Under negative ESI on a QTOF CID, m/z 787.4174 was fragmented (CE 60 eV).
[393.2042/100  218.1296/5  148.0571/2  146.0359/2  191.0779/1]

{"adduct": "[2M-H]-", "formula": "C21H26N6O2", "smiles": "CC1CCN(c2ccc(C(=O)Nc3cccnc3N3CCNC(=O)C3)cn2)CC1"}
